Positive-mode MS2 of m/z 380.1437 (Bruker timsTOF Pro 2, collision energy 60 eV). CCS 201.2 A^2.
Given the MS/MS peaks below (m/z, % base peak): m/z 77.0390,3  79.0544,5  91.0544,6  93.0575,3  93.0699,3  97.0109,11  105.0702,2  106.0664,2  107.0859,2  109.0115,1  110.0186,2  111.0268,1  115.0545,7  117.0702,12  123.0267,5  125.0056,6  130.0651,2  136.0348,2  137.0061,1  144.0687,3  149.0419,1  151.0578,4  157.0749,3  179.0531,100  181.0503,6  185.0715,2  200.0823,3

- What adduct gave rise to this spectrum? [M+H]+
- Which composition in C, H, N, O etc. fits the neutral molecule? C21H21N3O2S
- Which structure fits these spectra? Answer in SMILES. c1c(Oc2ncccn2)ccc(NC(=O)c2cc3c(s2)CCCCC3)c1C
- Identify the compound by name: N-[2-methyl-4-(pyrimidin-2-yloxy)phenyl]-4H,5H,6H,7H,8H-cyclohepta[b]thiophene-2-carboxamide
